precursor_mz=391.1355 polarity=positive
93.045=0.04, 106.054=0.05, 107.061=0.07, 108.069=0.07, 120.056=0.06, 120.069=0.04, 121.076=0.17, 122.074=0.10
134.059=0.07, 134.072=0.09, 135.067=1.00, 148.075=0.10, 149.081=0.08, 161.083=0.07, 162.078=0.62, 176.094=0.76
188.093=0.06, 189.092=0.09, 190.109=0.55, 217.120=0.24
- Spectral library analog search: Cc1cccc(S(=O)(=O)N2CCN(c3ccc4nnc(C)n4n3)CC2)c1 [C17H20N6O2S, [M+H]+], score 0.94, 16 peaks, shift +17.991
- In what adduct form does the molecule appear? [M+H]+
- Based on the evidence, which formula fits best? C17H19FN6O2S
- Which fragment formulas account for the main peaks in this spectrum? 188.093 C9H10N5+, 161.083 C8H9N4+
- Structure, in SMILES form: Cc1cccc(S(=O)(=O)N2CCN(c3ccc4nnc(C)n4n3)CC2)c1F
- Which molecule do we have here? 1-(2-fluoro-3-methylbenzenesulfonyl)-4-{3-methyl-[1,2,4]triazolo[4,3-b]pyridazin-6-yl}piperazine
- Instrument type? Bruker timsTOF Pro 2
- Which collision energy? 60 eV
- Collision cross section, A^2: 183.6
